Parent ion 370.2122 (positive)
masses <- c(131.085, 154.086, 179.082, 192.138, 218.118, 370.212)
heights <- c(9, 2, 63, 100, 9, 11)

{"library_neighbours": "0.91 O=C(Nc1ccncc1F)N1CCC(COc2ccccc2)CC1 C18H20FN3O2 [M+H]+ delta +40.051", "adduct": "[M+H]+", "neutral_mass": "369.2052", "candidate_formulas": "C21H27N3O3 (-0.9 ppm), C16H36ClN3S2 (+2.7 ppm), C21H30ClF2N (+3.9 ppm), C18H28FN3O4 (-4.0 ppm); 20 CHNOPSFCl formulas within 5 ppm", "formula": "C21H27N3O3", "smiles": "O=C(NCc1noc2c1CCCC2)N1CCOC(CCc2ccccc2)C1", "name": "2-(2-phenylethyl)-N-[(4,5,6,7-tetrahydro-1,2-benzoxazol-3-yl)methyl]morpholine-4-carboxamide", "instrument": "Orbitrap ID-X", "collision_energy": "NCE 20"}
